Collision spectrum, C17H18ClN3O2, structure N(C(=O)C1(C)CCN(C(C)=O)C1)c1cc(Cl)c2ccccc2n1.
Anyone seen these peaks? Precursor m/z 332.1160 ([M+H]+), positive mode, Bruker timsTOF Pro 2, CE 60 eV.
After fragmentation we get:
68.051, 40 (C4H6N+);
82.066, 63 (C5H8N+);
84.082, 1000 (C5H10N+);
127.042, 24 (C9H5N+);
162.011, 215 (C9H5ClN+);
179.038, 48 (C9H8ClN2+);
191.038, 67 (C10H8ClN2+)
Collision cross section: 173.8
